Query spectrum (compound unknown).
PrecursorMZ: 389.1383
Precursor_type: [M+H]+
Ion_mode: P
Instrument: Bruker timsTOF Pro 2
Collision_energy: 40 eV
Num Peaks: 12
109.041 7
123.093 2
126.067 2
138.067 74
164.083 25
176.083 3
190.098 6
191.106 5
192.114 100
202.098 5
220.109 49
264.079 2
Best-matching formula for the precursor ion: C19H22ClN4O3+. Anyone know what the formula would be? C19H21ClN4O3. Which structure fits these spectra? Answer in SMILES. COc1ccnc(N2CCC(C(=O)N3CCOc4ccc(Cl)cc43)CC2)n1.
